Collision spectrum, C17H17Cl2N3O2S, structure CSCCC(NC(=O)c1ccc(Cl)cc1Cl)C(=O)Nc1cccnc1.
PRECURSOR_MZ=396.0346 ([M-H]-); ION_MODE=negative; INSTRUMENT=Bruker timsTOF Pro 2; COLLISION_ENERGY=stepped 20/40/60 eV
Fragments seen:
<Mz>93.046 174.067 176.048 192.022 202.063 250.065 301.982 348.031 396.035</Mz>
<rel_int>17 4 3 3 18 40 15 6 100</rel_int>
<ann>"C5H5N2-" "C9H8N3O-" "" "C10H7ClNO-" "C10H8N3O2-" "C11H12N3O2S-" "C12H10Cl2NO2S-" "C16H12Cl2N3O2-" "C17H16Cl2N3O2S-"</ann>
CCS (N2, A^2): 194.1
